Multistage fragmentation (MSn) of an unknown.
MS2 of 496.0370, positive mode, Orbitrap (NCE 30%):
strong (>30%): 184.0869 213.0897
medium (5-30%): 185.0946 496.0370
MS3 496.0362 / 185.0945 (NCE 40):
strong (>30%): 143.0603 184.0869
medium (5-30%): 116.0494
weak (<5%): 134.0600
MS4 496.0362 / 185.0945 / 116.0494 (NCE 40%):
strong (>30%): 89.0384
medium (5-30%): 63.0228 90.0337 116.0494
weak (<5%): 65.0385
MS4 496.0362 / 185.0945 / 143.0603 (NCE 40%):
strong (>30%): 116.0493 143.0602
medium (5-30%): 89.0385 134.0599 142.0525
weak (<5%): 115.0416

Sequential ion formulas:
C16H11F9N3O3S+, minus C5F9O3S gives C11H11N3+, minus C2H4N gives C9H7N2+
Question: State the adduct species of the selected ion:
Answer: [M+H]+
Question: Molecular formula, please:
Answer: C16H10F9N3O3S
Question: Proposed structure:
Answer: Cc1nnc2n1-c1ccccc1C(OS(=O)(=O)C(F)(F)C(F)(F)C(F)(F)C(F)(F)F)=CC2
